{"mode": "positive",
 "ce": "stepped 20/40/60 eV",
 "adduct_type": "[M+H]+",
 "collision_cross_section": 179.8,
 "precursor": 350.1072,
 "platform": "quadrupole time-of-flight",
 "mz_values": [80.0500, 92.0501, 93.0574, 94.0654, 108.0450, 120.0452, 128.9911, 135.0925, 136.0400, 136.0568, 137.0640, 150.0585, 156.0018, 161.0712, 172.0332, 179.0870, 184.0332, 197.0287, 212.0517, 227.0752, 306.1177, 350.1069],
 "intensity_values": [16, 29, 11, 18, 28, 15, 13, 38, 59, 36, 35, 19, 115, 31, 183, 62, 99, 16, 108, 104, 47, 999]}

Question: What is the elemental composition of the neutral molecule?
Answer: C17H17ClFN3O2
Question: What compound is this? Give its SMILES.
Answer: c1c(F)ccc(N2CCN(Cc3ncccc3C(=O)O)CC2)c1Cl
